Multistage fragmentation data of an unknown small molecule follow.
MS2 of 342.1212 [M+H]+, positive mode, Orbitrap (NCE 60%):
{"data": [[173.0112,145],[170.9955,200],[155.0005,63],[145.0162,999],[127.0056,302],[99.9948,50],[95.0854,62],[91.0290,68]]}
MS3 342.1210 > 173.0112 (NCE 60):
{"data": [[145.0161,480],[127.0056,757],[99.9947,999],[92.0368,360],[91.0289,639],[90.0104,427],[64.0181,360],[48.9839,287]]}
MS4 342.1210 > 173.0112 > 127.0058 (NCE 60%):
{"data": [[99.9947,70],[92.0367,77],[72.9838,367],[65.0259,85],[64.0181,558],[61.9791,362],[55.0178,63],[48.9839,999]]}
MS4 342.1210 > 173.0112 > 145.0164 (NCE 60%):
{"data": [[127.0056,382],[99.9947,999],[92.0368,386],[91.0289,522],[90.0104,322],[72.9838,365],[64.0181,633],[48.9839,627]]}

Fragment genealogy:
C15H21ClN3O4+ -(C9H15NO2)-> C6H6ClN2O2+ -(CH2O2)-> C5H4ClN2+
C15H21ClN3O4+ -(C9H15NO2)-> C6H6ClN2O2+ -(CO)-> C5H6ClN2O+
- What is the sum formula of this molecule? C15H20ClN3O4
- Putative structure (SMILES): c1c(NC(=O)NCC2CCCC(C)O2)cnc(C(=O)OC)c1Cl
